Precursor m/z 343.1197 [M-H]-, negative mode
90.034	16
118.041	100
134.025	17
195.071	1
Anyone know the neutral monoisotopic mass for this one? 344.1273. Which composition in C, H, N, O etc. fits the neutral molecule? C20H16N4O2. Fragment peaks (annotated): 134.025 C7H4NO2-, 118.041 C6H4N3-, 90.034 C6H4N-. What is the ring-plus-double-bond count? 15. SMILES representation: O=C(Nc1ccccc1O)c1ccc(Cn2nnc3ccccc32)cc1. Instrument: Bruker timsTOF Pro 2. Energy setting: 60 eV. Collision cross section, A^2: 199.4.
